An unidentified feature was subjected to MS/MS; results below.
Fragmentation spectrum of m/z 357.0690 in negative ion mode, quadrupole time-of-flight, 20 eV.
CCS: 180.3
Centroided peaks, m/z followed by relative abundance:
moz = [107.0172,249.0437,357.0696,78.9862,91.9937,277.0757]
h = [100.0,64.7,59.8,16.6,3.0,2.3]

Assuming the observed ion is [M-H]-, M is 357.0690 + 1.0073 = 358.0763 Da.
Formula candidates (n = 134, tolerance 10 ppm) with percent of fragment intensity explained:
C12H22O8S2 +1.9 ppm, 100%
C13H18N4O4S2 -1.9 ppm, 100%
C15H19ClN2O4S +2.4 ppm, 100%
C14H24Cl2O4S -2.7 ppm, 100%
Fragment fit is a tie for C15H19ClN2O4S and C12H22O8S2. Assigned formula C15H19ClN2O4S (+2.4 ppm, RDBE 7).
Key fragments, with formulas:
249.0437 C12H10ClN2O2-, loss of C3H8O2S
107.0172 C3H7O2S-, loss of C12H11ClN2O2
91.9937 C2H4O2S-, loss of C13H14ClN2O2
78.9862 CH3O2S-, loss of C14H15ClN2O2
For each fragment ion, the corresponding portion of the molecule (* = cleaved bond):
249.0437 *C(=O)NC1CCCN(c2ccccc2Cl)C1=O
107.0172 *C(C)S(C)(=O)=O
78.9862 *S(C)(=O)=O
The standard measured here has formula C15H19ClN2O4S and structure c1(N2CCCC(NC(=O)C(C)S(C)(=O)=O)C2=O)ccccc1Cl.
